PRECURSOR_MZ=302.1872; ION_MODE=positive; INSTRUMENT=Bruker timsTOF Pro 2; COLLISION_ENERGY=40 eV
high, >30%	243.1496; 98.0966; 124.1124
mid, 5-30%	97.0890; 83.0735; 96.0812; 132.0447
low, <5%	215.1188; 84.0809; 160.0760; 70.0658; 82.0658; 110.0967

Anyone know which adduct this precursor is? [M+H]+
Enter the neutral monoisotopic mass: 301.1790
Formulas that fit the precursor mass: C10H23N9S (+0.7 ppm), C9H25ClFN7O (+2.0 ppm), C17H23N3O2 (+3.0 ppm), C14H27ClF3N (+5.0 ppm); 16 CHNOPSFCl formulas within 10 ppm
Which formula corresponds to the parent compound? C17H23N3O2
Structure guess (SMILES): N#Cc1cccc(OCCCN2CCCCC2CC(N)=O)c1
